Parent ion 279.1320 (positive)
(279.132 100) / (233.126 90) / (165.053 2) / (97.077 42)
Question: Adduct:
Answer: [M+H]+
Question: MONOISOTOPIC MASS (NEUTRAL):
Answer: 278.1242
Question: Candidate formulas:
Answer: C12H17F3N2O2 (+1.8 ppm), C8H19N6O3P (-3.2 ppm), C17H20ClF (+3.5 ppm), C10H22N4OS2 (+4.4 ppm), C7H18ClF3N6 (+4.9 ppm); 17 CHNOPSFCl formulas within 10 ppm
Question: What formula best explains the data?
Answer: C12H17F3N2O2
Question: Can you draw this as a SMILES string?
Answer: CCc1cnn(C(C)(CCCC(F)(F)F)C(=O)O)c1
Question: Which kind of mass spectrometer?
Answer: Bruker timsTOF Pro 2
Question: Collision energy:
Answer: 20 eV
Question: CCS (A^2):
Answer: 156.9
